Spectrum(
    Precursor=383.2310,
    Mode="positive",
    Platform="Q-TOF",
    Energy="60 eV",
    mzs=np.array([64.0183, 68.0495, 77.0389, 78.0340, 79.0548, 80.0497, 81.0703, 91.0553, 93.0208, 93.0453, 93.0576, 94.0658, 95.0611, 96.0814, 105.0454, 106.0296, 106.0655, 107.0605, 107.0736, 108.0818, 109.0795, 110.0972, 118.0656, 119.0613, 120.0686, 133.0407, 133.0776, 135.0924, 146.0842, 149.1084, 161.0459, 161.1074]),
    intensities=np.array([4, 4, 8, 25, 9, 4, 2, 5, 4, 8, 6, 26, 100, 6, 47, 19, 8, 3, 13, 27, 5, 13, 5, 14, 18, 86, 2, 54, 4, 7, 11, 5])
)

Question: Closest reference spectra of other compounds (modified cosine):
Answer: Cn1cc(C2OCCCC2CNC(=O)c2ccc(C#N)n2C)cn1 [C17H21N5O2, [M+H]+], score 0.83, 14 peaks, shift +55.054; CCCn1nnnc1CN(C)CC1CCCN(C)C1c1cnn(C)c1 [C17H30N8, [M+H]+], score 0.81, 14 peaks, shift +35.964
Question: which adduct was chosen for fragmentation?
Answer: [M+H]+
Question: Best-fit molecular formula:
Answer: C19H26N8O
Question: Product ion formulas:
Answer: 135.0924 C8H11N2+, 105.0454 C6H5N2+, 95.0611 C5H7N2+
Question: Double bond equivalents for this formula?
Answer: 11
Question: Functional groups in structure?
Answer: amide; tertiary amine; pyridine; piperidine; pyrazole
Question: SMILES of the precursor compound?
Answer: C1(c2cnn(C)c2)C(CN(C)C(=O)c2cnc3c(c2)nnn3C)CCCN1C
